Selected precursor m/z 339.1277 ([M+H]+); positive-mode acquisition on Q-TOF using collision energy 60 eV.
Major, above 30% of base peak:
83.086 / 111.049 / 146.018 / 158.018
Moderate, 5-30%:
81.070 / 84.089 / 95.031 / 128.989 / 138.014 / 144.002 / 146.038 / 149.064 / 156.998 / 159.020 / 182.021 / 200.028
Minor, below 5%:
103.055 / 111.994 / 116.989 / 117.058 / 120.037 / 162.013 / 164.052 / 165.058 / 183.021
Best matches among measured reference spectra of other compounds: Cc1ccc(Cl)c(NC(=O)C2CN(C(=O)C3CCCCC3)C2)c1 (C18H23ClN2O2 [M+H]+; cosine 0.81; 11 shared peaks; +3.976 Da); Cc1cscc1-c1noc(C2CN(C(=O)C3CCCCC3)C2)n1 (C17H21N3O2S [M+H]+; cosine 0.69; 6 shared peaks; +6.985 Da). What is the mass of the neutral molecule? 338.1197. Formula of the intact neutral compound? C17H20ClFN2O2. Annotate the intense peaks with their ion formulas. 146.018 C6H6ClFN+, 111.049 C6H6FN+, 83.086 C6H11+. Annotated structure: O=C(Nc1cccc(F)c1Cl)C1CN(C(=O)C2CCCCC2)C1.
